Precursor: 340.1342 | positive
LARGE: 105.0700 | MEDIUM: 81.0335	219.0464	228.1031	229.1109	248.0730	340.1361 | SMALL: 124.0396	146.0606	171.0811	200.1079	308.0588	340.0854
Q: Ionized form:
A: [M+H]+
Q: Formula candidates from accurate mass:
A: C18H20F3NS (+0.2 ppm), C20H18FNO3 (-0.4 ppm), C23H17NO2 (+2.9 ppm); 30 CHNOPSFCl formulas within 5 ppm
Q: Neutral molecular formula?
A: C20H18FNO3
Q: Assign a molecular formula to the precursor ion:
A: C20H19FNO3+
Q: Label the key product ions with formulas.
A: 105.0700 C8H9+, 81.0335 C5H5O+
Q: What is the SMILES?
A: Cc1ccc(CNC(=O)c2ccc(COc3ccc(F)cc3)o2)cc1
Q: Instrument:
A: Orbitrap ID-X
Q: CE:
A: 20% (normalized)
